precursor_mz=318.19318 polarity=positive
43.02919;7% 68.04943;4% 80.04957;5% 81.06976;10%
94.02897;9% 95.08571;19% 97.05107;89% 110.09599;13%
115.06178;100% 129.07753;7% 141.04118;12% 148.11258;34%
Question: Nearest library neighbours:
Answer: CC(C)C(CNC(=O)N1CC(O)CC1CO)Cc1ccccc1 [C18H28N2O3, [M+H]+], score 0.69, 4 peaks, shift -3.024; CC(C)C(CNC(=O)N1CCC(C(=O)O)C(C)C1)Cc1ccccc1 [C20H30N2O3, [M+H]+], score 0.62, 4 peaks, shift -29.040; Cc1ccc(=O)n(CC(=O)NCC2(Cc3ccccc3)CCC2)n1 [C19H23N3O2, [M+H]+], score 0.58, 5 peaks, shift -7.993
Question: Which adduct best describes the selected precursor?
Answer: [M+H]+
Question: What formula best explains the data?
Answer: C16H23N5O2
Question: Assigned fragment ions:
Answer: 148.11258 C10H14N+; 141.04118 C4H5N4O2+; 129.07753 C4H9N4O+; 115.06178 C3H7N4O+; 97.05107 C3H5N4+; 95.08571 C7H11+; 81.06976 C6H9+; 80.04957 C5H6N+
Question: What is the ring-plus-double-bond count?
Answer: 8
Question: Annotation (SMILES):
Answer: COCc1nc(NC(=O)CC2(n3cccc3)CCCCC2)n[nH]1
Question: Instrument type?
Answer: Orbitrap ID-X
Question: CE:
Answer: 60% (normalized)
